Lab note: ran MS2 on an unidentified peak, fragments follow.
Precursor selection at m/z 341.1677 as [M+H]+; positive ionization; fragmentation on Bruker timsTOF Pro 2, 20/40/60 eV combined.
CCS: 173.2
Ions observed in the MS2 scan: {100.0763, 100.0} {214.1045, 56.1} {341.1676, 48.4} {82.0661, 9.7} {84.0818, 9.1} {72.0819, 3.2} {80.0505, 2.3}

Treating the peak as [M+H]+ leaves a neutral of 341.1677 - 1.0073 = 340.1604 Da.
Taking C17H22F2N2O3 from the 45 candidates at 10 ppm (+1.7 ppm error, RDBE 7).
Given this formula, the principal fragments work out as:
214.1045 C11H14F2NO+, loss of C6H9NO2
100.0763 C5H10NO+, loss of C12H13F2NO2
84.0818 C5H10N+, loss of C12H13F2NO3; tetrahydropyridinium (piperidine type)
82.0661 C5H8N+, loss of C12H15F2NO3
72.0819 C4H10N+, loss of C13H13F2NO3
Candidate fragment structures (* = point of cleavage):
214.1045 *N1CCC(Oc2ccc(F)cc2F)CC1
100.0763 *C1NCCOC1C
84.0818 *C1CCN(*)CC1
82.0661 *C1CCN(*)CC1
The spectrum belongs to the C17H22F2N2O3 compound CC1OCCNC1C(=O)N1CCC(Oc2ccc(F)cc2F)CC1.
